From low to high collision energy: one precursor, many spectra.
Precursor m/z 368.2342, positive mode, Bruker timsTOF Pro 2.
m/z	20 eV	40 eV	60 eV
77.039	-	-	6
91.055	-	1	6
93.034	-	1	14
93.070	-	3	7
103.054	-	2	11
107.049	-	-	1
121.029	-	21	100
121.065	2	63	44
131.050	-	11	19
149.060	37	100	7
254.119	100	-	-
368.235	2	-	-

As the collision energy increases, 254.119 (C16H16NO2+) gives way to 121.029 (C7H5O2+) as the dominant ion.
1. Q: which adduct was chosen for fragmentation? [M+H]+
2. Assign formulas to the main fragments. 254.119 C16H16NO2+, 149.060 C9H9O2+, 131.050 C9H7O+, 121.065 C8H9O+, 121.029 C7H5O2+, 103.054 C8H7+, 93.034 C6H5O+
3. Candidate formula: C22H29N3O2
4. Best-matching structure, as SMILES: CCOc1ccccc1C(=O)Nc1ccc(CN2CCN(CC)CC2)cc1
5. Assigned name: 2-ethoxy-N-{4-[(4-ethylpiperazin-1-yl)methyl]phenyl}benzamide
